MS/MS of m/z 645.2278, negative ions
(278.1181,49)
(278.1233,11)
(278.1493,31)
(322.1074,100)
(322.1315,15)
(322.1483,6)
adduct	[2M-H]-
formula	C16H18FNO5
instrument	Bruker timsTOF Pro 2
collision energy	40 eV
ccs	230.2
